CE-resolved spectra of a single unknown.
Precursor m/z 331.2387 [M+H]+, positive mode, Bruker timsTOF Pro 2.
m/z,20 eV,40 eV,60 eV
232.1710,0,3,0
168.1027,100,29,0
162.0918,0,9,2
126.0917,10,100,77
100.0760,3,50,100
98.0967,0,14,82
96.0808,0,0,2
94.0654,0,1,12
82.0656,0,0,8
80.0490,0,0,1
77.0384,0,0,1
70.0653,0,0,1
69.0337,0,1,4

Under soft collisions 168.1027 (C9H14NO2+) leads; under hard collisions 100.0760 (C5H10NO+) leads.
FRAGMENTS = 168.1027 C9H14NO2+, 126.0917 C7H12NO+, 100.0760 C5H10NO+, 98.0967 C6H12N+, 94.0654 C6H8N+
FORMULA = C20H30N2O2
SMILES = CC(CC(=O)N(CC(C)(C)C)c1ccccc1)N1CCCCC1=O
